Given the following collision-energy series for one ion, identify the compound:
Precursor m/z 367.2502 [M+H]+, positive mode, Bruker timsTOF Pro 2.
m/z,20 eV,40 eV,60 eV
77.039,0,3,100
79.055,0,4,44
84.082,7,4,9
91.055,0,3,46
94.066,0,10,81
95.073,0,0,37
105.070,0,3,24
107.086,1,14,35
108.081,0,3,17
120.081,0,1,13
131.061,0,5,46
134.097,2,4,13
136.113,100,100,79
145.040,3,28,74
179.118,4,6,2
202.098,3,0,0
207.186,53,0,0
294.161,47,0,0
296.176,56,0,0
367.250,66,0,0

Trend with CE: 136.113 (C9H14N+) dominant early, 77.039 (C6H5+) dominant late.
{"formula": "C22H30N4O", "smiles": "CN(CC1CC12CCN(CCc1nc(-c3ccccc3)no1)CC2)C1CC1"}
